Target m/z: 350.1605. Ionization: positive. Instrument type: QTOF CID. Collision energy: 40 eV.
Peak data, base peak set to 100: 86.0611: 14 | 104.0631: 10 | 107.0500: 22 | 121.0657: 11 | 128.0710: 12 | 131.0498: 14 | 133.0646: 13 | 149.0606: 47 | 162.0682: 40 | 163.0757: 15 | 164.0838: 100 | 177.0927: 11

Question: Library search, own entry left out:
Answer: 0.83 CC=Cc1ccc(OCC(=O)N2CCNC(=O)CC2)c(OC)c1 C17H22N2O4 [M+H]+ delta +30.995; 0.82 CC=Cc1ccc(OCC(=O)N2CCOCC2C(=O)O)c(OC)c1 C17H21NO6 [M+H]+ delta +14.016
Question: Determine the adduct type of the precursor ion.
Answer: [M+H]+
Question: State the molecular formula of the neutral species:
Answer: C18H23NO6
Question: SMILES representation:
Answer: CC=Cc1ccc(OCC(=O)N2CCOC(CC(=O)O)C2)c(OC)c1
